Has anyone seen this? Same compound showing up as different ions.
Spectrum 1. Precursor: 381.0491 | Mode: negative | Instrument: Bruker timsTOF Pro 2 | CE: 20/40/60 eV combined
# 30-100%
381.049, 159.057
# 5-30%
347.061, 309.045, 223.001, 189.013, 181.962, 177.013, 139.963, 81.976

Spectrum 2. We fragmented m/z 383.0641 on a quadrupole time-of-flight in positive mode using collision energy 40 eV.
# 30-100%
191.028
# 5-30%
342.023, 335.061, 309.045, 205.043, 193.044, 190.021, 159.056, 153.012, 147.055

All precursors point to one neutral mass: 382.0564 from 381.0491 as [M-H]-; 382.0568 from 383.0641 as [M+H]+.
{"formula": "C18H14N4O2S2", "fragments": "from the [M+H]+ precursor, 193.044 C9H9N2OS+, 191.028 C9H7N2OS+, 190.021 C9H6N2OS+, 153.012 C6H5N2OS+, 147.055 C8H7N2O+", "smiles": "C=CCn1c(SCc2nc3ccccc3c(=O)[nH]2)nc2ccsc2c1=O"}
